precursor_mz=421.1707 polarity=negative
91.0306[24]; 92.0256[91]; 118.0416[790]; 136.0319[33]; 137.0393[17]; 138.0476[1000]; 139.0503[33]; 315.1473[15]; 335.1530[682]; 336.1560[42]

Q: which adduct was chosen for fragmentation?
[M+HCOO]-
What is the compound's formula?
C16H23F3N4O3
Top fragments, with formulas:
335.1530 C16H20FN4O3-; 138.0476 C6H5FN3-; 136.0319 C6H3FN3-; 118.0416 C6H4N3-; 92.0256 C4H2N3-
Output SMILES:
CC1CN(C(=O)NCc2nccn2CC(F)(F)F)CC2(CCOC2C)O1
Instrument:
Bruker timsTOF Pro 2
Collision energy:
40 eV
CCS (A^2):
191.1
